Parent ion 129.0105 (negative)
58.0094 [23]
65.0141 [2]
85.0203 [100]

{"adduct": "[M-H]-", "formula": "C4H3FN2O2", "precursor_ion": "C4H2FN2O2-", "neutral_losses": "CO2 (carbon dioxide) to 85.0203", "groups": "carboxylic acid, pyrazole, aryl fluoride", "smiles": "O=C(O)c1[nH]ncc1F", "instrument": "Orbitrap ID-X", "collision_energy": "NCE 20"}
